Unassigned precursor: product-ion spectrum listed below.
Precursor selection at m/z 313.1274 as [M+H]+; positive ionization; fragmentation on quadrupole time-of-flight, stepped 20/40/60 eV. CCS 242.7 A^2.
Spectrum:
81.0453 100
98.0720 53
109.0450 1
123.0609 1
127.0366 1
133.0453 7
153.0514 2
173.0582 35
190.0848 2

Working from [M+H]+: M = 313.1274 - 1.0073 = 312.1201 Da.
44 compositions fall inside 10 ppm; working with C14H15F3N4O (+1.1 ppm; RDBE 8).
Diagnostic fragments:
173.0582 C9H8F3+, loss of C5H8N4O
133.0453 C9H6F+, loss of C5H10F2N4O
98.0720 C4H8N3+, loss of C10H8F3NO
81.0453 C4H5N2+, loss of C10H11F3N2O
The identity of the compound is N(Cc1cc[nH]n1)C(=O)NCc1ccc(C(F)(F)F)cc1C, formula C14H15F3N4O.
